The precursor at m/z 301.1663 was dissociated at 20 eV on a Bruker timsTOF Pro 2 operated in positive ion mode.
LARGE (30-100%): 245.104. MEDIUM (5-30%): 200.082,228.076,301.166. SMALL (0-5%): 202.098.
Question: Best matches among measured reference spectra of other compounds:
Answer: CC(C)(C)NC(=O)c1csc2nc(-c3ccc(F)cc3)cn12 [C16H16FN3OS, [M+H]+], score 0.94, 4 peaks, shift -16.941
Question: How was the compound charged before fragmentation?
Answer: [M+H]+
Question: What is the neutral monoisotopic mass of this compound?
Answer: 300.1586
Question: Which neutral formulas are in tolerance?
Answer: C16H20N4O2 (+1.3 ppm), C11H20F4N4O (+5.7 ppm), C12H26ClFN2O3 (-8.6 ppm); 26 CHNOPSFCl formulas within 10 ppm
Question: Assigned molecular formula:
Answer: C16H20N4O2
Question: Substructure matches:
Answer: amide, benzene ring, pyrazole
Question: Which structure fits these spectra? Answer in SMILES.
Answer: CC(C)(C)NC(=O)Cn1cc(C(N)=O)c(-c2ccccc2)n1
